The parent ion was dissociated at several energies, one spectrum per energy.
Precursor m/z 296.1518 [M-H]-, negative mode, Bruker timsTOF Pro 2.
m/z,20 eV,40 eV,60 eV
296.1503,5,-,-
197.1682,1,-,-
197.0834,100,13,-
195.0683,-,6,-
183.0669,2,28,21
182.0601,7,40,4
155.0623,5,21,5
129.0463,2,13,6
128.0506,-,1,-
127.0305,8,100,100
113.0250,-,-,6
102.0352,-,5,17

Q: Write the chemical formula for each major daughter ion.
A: 197.0834 C11H9N4-; 183.0669 C10H7N4-; 155.0623 C10H7N2-; 102.0352 C7H4N-
Q: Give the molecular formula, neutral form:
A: C16H19N5O
Q: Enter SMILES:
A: Cc1nnc(-c2cccc(C#N)c2)n1CC(=O)NCC(C)C
